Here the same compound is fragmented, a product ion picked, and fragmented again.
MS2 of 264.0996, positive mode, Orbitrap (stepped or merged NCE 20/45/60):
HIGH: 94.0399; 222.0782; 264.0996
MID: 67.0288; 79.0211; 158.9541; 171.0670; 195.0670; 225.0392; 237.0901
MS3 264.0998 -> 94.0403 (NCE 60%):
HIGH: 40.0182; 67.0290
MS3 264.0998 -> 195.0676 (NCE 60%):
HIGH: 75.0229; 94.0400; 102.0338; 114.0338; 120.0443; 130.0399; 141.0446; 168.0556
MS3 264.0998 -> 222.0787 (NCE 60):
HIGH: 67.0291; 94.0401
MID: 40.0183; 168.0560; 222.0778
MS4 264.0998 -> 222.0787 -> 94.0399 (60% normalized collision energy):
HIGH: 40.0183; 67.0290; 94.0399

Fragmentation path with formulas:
C13H10N7+ -(C9H6N4)-> C4H4N3+
C13H10N7+ -(C2H3N3)-> C11H7N4+
C13H10N7+ -(CH2N2)-> C12H8N5+ -(C8H4N2)-> C4H4N3+
1. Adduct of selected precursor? [M+H-H2O]+
2. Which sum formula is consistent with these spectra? C13H11N7O
3. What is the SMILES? Nc1nccnc1C(=O)Nc1ccccc1-c1ncn[nH]1
